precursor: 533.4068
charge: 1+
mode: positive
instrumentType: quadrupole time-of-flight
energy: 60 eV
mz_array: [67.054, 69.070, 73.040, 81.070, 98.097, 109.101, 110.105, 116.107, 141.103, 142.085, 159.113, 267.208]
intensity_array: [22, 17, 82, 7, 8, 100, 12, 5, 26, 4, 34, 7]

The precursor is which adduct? [2M+H]+
Formula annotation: C15H26N2O2
Give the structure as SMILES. CC(C)(O)C1CN(C(=O)NC2CCCC3(CC3)C2)C1
Substance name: 3-(2-hydroxypropan-2-yl)-N-{spiro[2.5]octan-5-yl}azetidine-1-carboxamide
